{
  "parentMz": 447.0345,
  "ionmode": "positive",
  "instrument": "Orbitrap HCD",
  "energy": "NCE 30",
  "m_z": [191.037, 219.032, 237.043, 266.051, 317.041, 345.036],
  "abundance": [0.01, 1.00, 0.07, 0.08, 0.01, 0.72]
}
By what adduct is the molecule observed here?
[M+H]+
What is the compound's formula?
C19H15ClN4O3S2
Please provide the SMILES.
Clc1cnn(Cc2cccc(C(=O)Nc3nc4ccc(S(C)(=O)=O)cc4s3)c2)c1
Compound:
3-[(4-chloro-1H-pyrazol-1-yl)methyl]-N-[6-(methylsulfonyl)-1,3-benzothiazol-2-yl]benzamide
